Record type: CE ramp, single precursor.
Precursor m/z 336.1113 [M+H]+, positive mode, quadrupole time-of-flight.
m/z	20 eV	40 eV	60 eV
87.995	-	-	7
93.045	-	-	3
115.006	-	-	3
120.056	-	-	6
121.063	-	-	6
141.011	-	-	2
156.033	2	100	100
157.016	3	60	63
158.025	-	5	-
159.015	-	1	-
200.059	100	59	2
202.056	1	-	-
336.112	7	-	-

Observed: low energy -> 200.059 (C8H11ClN3O+) base peak; high energy -> 156.033 (C6H7ClN3+) base peak.
formula: C16H18ClN3O3
name: 4-(4-chloro-1,5-dimethyl-1H-pyrazole-3-carbonyl)-7-methoxy-2,3,4,5-tetrahydro-1,4-benzoxazepine
smiles: COc1ccc2c(c1)CN(C(=O)c1nn(C)c(C)c1Cl)CCO2
